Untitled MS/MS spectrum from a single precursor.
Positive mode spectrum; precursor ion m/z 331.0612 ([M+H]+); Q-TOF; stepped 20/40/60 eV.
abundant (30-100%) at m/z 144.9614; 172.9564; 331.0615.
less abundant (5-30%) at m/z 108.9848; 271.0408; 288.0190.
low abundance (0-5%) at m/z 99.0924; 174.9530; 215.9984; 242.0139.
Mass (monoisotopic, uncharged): 330.0538
Determine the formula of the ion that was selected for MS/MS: C14H17Cl2N2O3+
Which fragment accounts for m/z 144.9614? C6H3Cl2+
Which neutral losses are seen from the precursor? C2H4O2 (acetic acid) to 271.0408
What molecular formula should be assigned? C14H16Cl2N2O3
Structure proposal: O=C(O)CCN1CCN(C(=O)c2ccc(Cl)cc2Cl)CC1
Compound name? 3-[4-(2,4-dichlorobenzoyl)piperazin-1-yl]propanoic acid
